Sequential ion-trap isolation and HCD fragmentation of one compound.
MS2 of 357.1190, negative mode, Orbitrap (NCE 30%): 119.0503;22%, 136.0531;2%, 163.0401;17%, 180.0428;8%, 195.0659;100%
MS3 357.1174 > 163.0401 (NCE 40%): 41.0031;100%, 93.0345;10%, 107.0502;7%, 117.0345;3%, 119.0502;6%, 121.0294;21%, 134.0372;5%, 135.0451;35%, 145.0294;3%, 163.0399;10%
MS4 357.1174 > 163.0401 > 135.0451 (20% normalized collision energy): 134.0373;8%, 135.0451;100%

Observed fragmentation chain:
C16H21O9- -(C7H14O6)-> C9H7O3- -(CO)-> C8H7O2-
State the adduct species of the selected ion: [M-H]-
Which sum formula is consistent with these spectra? C16H22O9
Any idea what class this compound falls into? Organic oxygen compounds > Organooxygen compounds > Carbohydrates and carbohydrate conjugates
Deduced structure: COc1c(CCC(=O)O)cccc1OC1OC(CO)C(O)C(O)C1O
